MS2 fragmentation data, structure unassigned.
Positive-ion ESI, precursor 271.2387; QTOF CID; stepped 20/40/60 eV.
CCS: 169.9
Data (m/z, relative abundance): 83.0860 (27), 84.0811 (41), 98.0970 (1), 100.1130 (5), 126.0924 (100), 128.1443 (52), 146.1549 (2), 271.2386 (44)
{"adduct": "[M+H]+", "formula": "C15H30N2O2", "smiles": "CC(C)CC(CCO)CNC(=O)N1CCCC1(C)C"}
